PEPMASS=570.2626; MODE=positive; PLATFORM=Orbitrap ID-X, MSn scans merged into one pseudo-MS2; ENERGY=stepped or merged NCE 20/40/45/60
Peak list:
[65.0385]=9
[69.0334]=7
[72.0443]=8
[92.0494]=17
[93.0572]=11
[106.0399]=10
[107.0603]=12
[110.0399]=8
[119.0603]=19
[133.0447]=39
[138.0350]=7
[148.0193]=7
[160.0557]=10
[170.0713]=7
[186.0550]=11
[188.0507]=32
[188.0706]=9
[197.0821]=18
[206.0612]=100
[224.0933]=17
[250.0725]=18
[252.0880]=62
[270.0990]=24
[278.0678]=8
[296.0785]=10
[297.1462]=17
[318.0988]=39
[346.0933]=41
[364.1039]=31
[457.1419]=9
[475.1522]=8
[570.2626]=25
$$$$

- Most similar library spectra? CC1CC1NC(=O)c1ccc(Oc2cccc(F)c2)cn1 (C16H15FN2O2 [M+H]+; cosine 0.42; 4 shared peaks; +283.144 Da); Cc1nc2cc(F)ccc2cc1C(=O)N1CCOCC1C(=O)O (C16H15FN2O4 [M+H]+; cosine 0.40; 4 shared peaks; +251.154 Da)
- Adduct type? [M+H]+
- Formula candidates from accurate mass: C39H36FNS (+0.1 ppm), C31H32FN7O3 (+0.5 ppm), C20H38Cl2F5N9 (+1.0 ppm), C28H38F3N3O4S (+3.2 ppm), C18H36F5N9O4S (+3.9 ppm); 197 CHNOPSFCl formulas within 5 ppm
- Formula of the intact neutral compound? C31H32FN7O3
- Proposed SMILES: CN(C)C(=O)c1cc2cnc(Nc3ccc(NC(=O)C4(C(=O)Nc5ccc(F)cc5)CC4)cc3)nc2n1C1CCCC1
- Name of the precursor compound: CDK9-IN-8
